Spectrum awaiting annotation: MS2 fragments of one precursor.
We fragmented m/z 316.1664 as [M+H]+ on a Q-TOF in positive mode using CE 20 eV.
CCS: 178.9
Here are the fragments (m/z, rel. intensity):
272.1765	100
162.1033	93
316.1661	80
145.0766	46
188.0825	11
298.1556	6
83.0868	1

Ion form [M+H]+; neutral M computed as 316.1664 - 1.0073 = 315.1591.
Considering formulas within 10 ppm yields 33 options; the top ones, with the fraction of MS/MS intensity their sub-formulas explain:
C10H21N9OS +0.5 ppm, 56%
C8H23FN7O3P +2.3 ppm, 100%
C17H21N3O3 +2.6 ppm, 100%
C8H26N7O2PS -4.8 ppm, 58%
C11H22N7O2P +5.9 ppm, 95%
Fragment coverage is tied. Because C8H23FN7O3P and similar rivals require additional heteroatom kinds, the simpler C17H21N3O3 is chosen (+2.6 ppm; RDBE 9).
Taking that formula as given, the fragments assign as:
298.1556 C17H20N3O2+, loss of water (H2O)
272.1765 C16H22N3O+, loss of carbon dioxide (CO2)
188.0825 C10H10N3O+, loss of C7H12O2
162.1033 C9H12N3+, loss of C8H10O3
145.0766 C9H9N2+, loss of C8H13NO3
The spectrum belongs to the C17H21N3O3 compound Cc1ccc2[nH]c(CNC(=O)C(C(=O)O)C3CCCC3)nc2c1.
